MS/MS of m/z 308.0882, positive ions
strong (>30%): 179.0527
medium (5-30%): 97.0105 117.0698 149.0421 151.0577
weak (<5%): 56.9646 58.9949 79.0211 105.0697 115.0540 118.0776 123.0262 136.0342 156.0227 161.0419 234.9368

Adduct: [M+H]+
Formula: C14H17N3OS2
Smiles: CCc1nnc(NC(=O)c2csc3c2CCC(C)C3)s1
Instrument: Orbitrap ID-X
Collision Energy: 60% (normalized)
